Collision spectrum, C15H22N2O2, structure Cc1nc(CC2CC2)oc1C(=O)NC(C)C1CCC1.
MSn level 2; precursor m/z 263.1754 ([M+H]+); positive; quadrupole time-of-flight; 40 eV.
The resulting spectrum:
67.0545=87
68.0498=514
82.0653=87
83.0607=637
95.0369=84
96.0450=867
97.0527=934
98.0243=389
108.0815=404
123.0685=281
124.0401=86
136.0761=325
138.0922=848
139.0511=691
140.0586=767
164.0715=179
181.0981=999
235.1442=160
263.1754=102
